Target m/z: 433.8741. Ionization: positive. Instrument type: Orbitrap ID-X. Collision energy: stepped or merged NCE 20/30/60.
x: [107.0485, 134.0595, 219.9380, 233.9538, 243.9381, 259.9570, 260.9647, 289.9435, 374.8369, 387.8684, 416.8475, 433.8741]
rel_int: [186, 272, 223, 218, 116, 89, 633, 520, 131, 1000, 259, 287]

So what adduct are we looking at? [M+H]+. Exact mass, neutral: 432.8672. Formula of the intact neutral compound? C9H9I2NO3. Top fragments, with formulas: 416.8475 C9H7I2O3+, 387.8684 C8H8I2NO+, 289.9435 C9H7IO3+, 260.9647 C8H8INO+, 233.9538 C7H7IO+, 219.9380 C6H5IO+, 134.0595 C8H8NO+, 107.0485 C7H7O+. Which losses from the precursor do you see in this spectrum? H3N (ammonia) to 416.8475, CH2O2 (formic acid (or H2O + CO)) to 387.8684. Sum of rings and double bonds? 5. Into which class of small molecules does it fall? Organic acids and derivatives > Carboxylic acids and derivatives. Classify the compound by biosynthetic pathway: Amino acids and Peptides; Small peptides. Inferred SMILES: NC(Cc1cc(I)c(O)c(I)c1)C(=O)O. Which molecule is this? 3,5-Diiodo-L-tyrosine. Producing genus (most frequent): Homo.
